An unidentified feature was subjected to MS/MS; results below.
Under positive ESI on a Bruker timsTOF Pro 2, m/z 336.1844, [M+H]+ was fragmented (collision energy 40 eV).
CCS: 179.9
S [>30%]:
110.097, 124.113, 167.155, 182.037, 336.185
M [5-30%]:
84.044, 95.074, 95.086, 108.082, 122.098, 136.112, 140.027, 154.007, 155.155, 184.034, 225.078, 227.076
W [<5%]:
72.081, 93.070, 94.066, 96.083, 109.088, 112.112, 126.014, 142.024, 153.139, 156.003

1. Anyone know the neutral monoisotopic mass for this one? 335.1764
2. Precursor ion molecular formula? C18H27ClN3O+
3. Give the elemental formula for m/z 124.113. C8H14N+
4. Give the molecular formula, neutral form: C18H26ClN3O
5. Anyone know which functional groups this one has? amide, tertiary amine, benzene ring, pyrrolidine, aryl chloride
6. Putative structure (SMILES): CN1CC2(C)CN(CCC(=O)Nc3ccc(Cl)cc3)CC2(C)C1
